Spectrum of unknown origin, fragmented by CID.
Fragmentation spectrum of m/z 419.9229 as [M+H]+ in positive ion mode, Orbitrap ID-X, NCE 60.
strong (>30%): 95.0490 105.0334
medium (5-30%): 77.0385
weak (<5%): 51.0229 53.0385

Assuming [M+H]+, what neutral mass results? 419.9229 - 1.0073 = 418.9156 Da.
Elemental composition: C17H11Br2NO2, -0.1 ppm, RDBE 12.
What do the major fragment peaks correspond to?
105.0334 C7H5O+, loss of C10H7Br2NO; benzoyl
95.0490 C6H7O+, loss of C11H5Br2NO
77.0385 C6H5+, loss of C11H7Br2NO2; phenyl
Best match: Broxaldine (C17H11Br2NO2), SMILES Cc1ccc2c(Br)cc(Br)c(OC(=O)c3ccccc3)c2n1
